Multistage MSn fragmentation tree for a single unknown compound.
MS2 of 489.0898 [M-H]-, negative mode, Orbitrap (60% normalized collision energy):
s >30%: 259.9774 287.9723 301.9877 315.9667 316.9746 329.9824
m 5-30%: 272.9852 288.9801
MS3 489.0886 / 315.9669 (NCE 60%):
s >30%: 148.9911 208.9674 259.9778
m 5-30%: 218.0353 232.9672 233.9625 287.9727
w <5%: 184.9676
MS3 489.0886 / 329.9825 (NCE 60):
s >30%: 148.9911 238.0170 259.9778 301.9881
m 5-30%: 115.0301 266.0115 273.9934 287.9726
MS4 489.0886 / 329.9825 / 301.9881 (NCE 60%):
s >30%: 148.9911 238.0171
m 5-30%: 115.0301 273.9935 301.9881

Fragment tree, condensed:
C23H20Cl2FN4O3-, minus C9H16FNO gives C14H4Cl2N3O2-
C23H20Cl2FN4O3-, minus C8H14FNO gives C15H6Cl2N3O2-, minus CO gives C14H6Cl2N3O-
1. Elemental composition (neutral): C23H21Cl2FN4O3
2. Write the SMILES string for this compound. C=CC(=O)N1CCC(Oc2cc3c(Nc4ccc(Cl)c(Cl)c4F)ncnc3cc2OC)CC1
3. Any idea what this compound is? Poziotinib
